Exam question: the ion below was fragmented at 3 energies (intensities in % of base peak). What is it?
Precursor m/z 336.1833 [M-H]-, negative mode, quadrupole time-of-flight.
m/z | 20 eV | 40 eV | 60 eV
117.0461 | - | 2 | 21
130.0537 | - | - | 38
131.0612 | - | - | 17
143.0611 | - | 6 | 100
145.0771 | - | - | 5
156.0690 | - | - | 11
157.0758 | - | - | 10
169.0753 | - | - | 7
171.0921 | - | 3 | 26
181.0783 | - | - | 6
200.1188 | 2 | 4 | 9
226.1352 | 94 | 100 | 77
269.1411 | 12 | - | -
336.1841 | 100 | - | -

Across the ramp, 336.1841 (C19H22N5O-) is the base peak at the low end and 143.0611 (C9H7N2-) at the high end.
1. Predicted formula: C19H23N5O
2. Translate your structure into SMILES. c12ccccc1[nH]c(C1CCCN(C(C)c3nc(C4CC4)no3)C1)n2
